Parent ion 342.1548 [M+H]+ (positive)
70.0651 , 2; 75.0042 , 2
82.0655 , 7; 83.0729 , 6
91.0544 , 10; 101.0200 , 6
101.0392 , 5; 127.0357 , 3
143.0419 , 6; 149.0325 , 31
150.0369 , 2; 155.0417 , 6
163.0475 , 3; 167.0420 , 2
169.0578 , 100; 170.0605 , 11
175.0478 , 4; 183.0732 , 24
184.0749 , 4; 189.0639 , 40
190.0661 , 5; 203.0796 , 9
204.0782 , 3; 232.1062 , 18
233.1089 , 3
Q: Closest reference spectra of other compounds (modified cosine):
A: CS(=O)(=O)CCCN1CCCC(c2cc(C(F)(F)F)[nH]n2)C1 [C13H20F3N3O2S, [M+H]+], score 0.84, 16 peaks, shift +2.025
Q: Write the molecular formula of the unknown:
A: C15H18F3N5O
Q: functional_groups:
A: tertiary amine, piperidine, pyrazole, trifluoromethyl
Q: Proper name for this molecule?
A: 1-[(5-cyclopropyl-1,3,4-oxadiazol-2-yl)methyl]-3-[5-(trifluoromethyl)-1H-pyrazol-3-yl]piperidine
Q: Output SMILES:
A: FC(F)(F)c1cc(C2CCCN(Cc3nnc(C4CC4)o3)C2)n[nH]1
Q: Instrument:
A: Bruker timsTOF Pro 2
Q: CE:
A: 60 eV
Q: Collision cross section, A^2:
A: 180.5
